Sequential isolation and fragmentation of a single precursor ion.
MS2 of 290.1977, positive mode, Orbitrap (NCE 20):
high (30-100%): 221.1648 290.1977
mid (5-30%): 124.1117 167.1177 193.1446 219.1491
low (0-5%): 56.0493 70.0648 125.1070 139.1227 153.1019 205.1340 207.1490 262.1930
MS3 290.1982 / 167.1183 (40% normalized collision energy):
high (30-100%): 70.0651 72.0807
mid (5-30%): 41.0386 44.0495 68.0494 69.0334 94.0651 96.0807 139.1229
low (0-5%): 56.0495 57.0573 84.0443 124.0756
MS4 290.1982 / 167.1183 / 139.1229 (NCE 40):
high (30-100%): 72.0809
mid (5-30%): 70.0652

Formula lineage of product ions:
C15H24N5O+, minus C6H9N3 gives C9H15N2O+, minus CO gives C8H15N2+
Ionized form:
[M+H]+
Which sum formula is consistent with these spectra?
C15H23N5O
Identify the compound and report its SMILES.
O=C1C(N2CCCC(Cn3ccnn3)C2)CCN1C1CC1
